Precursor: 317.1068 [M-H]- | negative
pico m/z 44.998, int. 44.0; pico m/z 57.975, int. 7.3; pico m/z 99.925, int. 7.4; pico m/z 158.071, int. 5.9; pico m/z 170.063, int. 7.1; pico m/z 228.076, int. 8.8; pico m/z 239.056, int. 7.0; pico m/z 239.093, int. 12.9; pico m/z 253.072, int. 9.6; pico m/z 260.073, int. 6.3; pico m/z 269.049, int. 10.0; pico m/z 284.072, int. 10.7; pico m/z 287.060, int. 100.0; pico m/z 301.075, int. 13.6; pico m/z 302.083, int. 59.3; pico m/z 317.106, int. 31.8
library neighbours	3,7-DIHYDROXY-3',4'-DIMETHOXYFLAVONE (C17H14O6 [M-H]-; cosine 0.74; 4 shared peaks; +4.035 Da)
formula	C15H18N4O2S
groups	amide; methoxy; aniline nitrogen; thioether; benzene ring; pyrimidine
smiles	COc1ccc(NC(C)=O)cc1Nc1nc(SC)ncc1C
instrument	Orbitrap ID-X
collision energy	NCE 30
